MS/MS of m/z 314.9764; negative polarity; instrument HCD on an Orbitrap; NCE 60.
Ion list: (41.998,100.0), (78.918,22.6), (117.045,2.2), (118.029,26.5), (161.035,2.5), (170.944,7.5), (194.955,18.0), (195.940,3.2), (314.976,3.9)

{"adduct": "[M-H]-", "formula": "C14H9BrN2O2", "smiles": "O=c1[nH]c2ccccc2c(=O)n1-c1ccc(Br)cc1"}
